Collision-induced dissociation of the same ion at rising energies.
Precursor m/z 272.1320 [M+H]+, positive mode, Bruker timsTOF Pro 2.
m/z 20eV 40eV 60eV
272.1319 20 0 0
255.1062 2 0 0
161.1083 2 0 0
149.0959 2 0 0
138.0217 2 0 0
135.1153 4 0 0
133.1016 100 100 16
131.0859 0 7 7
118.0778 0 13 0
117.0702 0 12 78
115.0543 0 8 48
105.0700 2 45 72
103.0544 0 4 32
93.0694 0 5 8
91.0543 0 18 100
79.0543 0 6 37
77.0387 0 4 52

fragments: 133.1016 C10H13+; 118.0778 C9H10+; 117.0702 C9H9+; 115.0543 C9H7+; 77.0387 C6H5+
formula: C13H21NO3S
smiles: Cc1cc(C)c(C)c(S(=O)(=O)NCC(C)O)c1C
